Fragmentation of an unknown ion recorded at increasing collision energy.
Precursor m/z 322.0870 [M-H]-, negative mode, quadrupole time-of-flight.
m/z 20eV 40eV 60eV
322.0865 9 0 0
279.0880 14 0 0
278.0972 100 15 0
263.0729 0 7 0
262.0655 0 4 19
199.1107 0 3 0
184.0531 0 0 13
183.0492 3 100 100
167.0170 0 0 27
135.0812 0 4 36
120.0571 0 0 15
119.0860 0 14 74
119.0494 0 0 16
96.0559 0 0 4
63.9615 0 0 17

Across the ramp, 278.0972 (C13H16N3O2S-) is the base peak at the low end and 183.0492 (C9H11O2S-) at the high end.
FRAGMENTS: 278.0972 C13H16N3O2S-; 262.0655 C12H12N3O2S-; 183.0492 C9H11O2S-; 167.0170 C8H7O2S-; 119.0860 C9H11-; 63.9615 O2S-
FORMULA: C14H17N3O4S
SMILES: CC(C)c1cccc(S(=O)(=O)Nc2cnn(C)c2C(=O)O)c1
